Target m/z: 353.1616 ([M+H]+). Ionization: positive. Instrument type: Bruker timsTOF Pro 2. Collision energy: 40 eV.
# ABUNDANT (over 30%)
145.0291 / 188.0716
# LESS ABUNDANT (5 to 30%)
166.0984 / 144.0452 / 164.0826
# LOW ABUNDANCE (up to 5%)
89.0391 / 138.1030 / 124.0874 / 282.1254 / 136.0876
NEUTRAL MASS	352.1535
PRECURSOR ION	C19H21N4O3+
FORMULA	C19H20N4O3
GROUPS	amide; aniline nitrogen; benzene ring; morpholine; furan; pyrimidine
SMILES	CN(C)c1nccc(C2CN(C(=O)c3cc4ccccc4o3)CCO2)n1
